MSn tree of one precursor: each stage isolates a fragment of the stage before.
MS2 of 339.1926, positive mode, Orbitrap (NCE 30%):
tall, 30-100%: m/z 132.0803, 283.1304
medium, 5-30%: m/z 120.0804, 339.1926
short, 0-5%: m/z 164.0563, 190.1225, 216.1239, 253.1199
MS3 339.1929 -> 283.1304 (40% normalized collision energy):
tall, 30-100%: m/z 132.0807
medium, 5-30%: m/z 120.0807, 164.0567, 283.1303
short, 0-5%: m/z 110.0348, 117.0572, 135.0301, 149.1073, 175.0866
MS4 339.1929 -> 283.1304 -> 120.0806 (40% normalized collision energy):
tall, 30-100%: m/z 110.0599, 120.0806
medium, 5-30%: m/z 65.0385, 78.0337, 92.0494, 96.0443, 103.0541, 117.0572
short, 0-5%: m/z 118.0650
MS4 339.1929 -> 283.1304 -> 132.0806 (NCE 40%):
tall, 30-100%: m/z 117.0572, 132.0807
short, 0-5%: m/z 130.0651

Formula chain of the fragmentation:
C18H23N6O+ -(C4H8)-> C14H15N6O+ -(C6H5N5O)-> C8H10N+
C18H23N6O+ -(C4H8)-> C14H15N6O+ -(C5H5N5O)-> C9H10N+
ADDUCT	[M+H]+
FORMULA	C18H22N6O
SMILES	CC(C)(C)n1ncc2c(=O)[nH]c(N3CCC(c4ccccn4)C3)nc21
